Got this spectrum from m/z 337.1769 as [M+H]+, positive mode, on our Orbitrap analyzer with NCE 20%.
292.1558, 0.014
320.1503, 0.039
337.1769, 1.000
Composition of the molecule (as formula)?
C18H20N6O
Annotate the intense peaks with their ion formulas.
320.1503 C18H18N5O+
Which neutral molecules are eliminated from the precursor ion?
H3N (ammonia) to 320.1503
Propose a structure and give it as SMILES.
Cc1ccccc1-n1ncc2c(N3CCC(C(N)=O)CC3)ncnc21
